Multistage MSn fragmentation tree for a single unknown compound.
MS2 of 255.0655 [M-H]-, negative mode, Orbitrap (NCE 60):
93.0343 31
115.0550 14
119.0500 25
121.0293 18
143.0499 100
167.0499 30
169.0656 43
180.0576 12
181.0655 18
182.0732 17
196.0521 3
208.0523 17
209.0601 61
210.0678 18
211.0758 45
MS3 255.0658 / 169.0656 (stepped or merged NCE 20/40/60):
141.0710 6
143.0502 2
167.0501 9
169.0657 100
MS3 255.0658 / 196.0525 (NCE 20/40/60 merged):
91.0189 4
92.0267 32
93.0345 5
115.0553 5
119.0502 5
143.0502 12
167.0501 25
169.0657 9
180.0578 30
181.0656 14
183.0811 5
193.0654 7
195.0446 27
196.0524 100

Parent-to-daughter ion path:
C15H11O4-, minus C2H3O2 gives C13H8O2-
Q: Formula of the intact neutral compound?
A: C15H12O4
Q: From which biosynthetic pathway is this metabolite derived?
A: Shikimates and Phenylpropanoids; Coumarins
Q: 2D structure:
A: O=C1OC(c2ccc(O)cc2)Cc2cccc(O)c21
Q: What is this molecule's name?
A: Hydrangenol
